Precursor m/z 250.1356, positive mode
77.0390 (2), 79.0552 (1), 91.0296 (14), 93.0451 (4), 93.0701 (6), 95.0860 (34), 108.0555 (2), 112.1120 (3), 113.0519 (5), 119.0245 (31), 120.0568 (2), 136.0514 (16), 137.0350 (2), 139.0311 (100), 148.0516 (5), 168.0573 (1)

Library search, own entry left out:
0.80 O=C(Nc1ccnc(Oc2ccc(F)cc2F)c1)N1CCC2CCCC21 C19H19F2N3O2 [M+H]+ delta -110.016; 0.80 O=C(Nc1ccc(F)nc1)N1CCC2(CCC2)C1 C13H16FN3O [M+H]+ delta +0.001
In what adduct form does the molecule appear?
[M+H]+
Which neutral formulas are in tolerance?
C13H16FN3O (+2.3 ppm), C11H21FNO2P (-4.3 ppm), C12H21ClFNO (-5.0 ppm), C13H19N3S (-6.6 ppm); 10 CHNOPSFCl formulas within 10 ppm
Molecular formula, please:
C13H16FN3O
For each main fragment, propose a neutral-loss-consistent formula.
148.0516 C7H6N3O+; 139.0311 C6H4FN2O+; 136.0514 C6H6N3O+; 119.0245 C6H3N2O+; 113.0519 C5H6FN2+; 95.0860 C7H11+; 93.0701 C7H9+; 91.0296 C5H3N2+
SMILES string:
O=C(Nc1cccnc1F)N1CC2CCCCC21
Instrument:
Bruker timsTOF Pro 2
Collision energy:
40 eV
Collision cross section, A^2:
156.0
